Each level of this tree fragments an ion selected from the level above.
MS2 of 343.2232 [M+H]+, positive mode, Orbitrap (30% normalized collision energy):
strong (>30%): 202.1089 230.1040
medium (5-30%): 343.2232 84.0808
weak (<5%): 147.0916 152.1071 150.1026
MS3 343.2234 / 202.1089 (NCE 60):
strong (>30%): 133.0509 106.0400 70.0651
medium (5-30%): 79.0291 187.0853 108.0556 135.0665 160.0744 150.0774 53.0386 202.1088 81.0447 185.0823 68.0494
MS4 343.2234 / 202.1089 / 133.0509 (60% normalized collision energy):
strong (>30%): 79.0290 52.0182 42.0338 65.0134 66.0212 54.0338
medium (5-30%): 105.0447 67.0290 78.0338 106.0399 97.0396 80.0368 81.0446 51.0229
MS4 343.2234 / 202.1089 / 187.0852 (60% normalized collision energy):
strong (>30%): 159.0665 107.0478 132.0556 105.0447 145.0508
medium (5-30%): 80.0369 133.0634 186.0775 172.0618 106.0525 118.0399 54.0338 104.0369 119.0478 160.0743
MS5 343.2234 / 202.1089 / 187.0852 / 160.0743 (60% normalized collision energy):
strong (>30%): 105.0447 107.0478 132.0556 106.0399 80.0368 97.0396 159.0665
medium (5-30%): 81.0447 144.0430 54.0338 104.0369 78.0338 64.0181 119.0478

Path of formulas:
C18H27N6O+, minus C8H15NO gives C10H12N5+, minus C4H7N gives C6H5N4+
C18H27N6O+, minus C8H15NO gives C10H12N5+, minus CH3 gives C9H9N5+, minus CHN gives C8H8N4+
Q: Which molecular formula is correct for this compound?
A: C18H26N6O
Q: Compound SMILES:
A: Cn1cnc2c(N3CCCC3C(=O)NCC3CCCCC3)ncnc21
